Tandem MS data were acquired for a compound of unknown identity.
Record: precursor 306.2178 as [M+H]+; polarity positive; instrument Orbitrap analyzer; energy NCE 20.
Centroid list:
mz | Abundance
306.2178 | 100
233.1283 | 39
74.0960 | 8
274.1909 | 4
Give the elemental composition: C17H27N3O2
Annotated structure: CCN(CC)C(=O)C1C2CCC1(c1ccnn1CCOC)C2
